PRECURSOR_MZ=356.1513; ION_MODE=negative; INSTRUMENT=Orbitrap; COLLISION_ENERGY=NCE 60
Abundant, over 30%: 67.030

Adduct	[M-H]-
Formula	C21H19N5O
Fragments	67.030 C3H3N2-
Groups	amide; benzene ring; imidazole
Smiles	O=C(Nc1ccc(Cn2ccnc2)cc1)c1cccc(Cn2ccnc2)c1
